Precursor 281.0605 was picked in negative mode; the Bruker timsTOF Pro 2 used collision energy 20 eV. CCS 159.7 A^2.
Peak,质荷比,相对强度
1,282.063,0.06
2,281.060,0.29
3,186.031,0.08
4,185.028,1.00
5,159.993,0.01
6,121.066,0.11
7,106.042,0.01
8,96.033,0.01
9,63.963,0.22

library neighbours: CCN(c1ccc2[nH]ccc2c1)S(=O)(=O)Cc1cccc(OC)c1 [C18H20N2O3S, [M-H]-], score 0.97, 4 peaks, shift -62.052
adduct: [M-H]-
formula: C12H14N2O4S
fragments: 185.028 C8H9O3S-, 121.066 C8H9O-, 63.963 O2S-
smiles: COc1cccc(CS(=O)(=O)Nc2cc(C)on2)c1
name: 1-(3-methoxyphenyl)-N-(5-methyl-1,2-oxazol-3-yl)methanesulfonamide
